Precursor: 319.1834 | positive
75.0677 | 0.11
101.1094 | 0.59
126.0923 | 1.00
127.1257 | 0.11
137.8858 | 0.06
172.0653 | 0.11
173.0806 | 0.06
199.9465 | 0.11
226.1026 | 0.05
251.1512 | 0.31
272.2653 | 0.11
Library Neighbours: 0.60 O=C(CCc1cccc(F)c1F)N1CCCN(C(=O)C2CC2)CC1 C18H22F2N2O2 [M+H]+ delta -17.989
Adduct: [M+H]+
Candidate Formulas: C18H26N2OS (-1.4 ppm), C18H23FN2O2 (+5.6 ppm), C13H21F3N6 (-5.8 ppm); 27 CHNOPSFCl formulas within 10 ppm
Formula: C18H23FN2O2
Precursor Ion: C18H24FN2O2+
Name: 1-(4-cyclopropanecarbonyl-1,4-diazepan-1-yl)-3-(4-fluorophenyl)propan-1-one
Smiles: O=C(CCc1ccc(F)cc1)N1CCCN(C(=O)C2CC2)CC1
Instrument: Bruker timsTOF Pro 2
Collision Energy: 40 eV
Ccs: 250.0
